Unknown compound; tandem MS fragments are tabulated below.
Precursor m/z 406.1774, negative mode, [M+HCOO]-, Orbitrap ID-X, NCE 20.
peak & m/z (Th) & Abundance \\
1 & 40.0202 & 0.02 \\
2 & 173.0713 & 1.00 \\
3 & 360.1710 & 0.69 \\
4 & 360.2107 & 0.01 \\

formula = C22H23N3O2
smiles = Cn1c(=O)ccc2ccc(NC(=O)NC3(C)CCCc4ccccc43)cc21
